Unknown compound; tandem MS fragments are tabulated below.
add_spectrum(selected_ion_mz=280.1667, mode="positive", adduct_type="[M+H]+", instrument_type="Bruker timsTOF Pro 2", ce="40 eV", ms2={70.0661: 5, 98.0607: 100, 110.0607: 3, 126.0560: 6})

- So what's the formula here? C14H21N3O3
- Any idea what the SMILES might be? CN(C)C(CNC(=O)CN1CCCC1=O)c1ccco1
